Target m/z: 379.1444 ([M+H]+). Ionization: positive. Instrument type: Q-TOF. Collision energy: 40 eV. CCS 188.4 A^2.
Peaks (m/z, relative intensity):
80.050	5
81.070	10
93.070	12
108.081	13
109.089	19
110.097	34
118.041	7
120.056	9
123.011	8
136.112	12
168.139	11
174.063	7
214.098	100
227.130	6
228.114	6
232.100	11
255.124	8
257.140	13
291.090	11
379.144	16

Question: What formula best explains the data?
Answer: C17H22N4O4S
Question: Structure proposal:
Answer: COCCS(=O)(=O)N1CC2CCCC2(c2nc(-c3cccnc3)no2)C1
Question: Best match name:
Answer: 3-{5-[(3aS,6aS)-2-(2-methoxyethanesulfonyl)-octahydrocyclopenta[c]pyrrol-3a-yl]-1,2,4-oxadiazol-3-yl}pyridine
